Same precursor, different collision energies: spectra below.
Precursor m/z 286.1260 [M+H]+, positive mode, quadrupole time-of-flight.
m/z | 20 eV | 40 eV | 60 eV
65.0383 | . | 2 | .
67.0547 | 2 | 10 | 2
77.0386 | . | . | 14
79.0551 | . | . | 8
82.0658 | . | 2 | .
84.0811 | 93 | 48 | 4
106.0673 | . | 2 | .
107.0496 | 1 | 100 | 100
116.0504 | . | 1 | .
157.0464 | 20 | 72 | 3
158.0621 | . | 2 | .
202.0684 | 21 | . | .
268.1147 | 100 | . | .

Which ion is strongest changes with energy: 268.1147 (C14H16F2NO2+) at the low end, 107.0496 (C7H7O+) at the high end.
Write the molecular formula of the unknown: C14H17F2NO3. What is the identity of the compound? 2-[4-(difluoromethoxy)phenyl]-N-[(1-hydroxycyclobutyl)methyl]acetamide. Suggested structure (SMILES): O=C(Cc1ccc(OC(F)F)cc1)NCC1(O)CCC1.
